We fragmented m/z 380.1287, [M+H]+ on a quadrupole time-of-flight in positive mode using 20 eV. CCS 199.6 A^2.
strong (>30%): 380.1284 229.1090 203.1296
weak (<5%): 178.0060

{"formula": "C20H18ClN5O", "fragments": "229.1090 C12H13N4O+, 203.1296 C11H15N4+, 178.0060 C9H5ClNO+", "smiles": "O=C(c1cc2cc(Cl)ccc2[nH]1)N1CCC(c2nnc3ccccn23)CC1"}
